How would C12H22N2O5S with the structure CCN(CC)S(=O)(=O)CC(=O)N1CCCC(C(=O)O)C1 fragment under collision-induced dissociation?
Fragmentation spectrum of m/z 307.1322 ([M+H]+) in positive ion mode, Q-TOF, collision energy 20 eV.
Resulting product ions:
mz,intensity,formula
74.098,11,C4H12N+
112.077,4,C6H10NO+
128.071,4,C6H10NO2+
142.087,3,C7H12NO2+
152.072,21,C8H10NO2+
170.082,6,C8H12NO3+
192.033,5,C6H10NO4S+
206.049,9,C7H12NO4S+
216.033,11,C8H10NO4S+
234.044,100,C8H12NO5S+
289.122,3,C12H21N2O4S+
307.133,15,C12H23N2O5S+
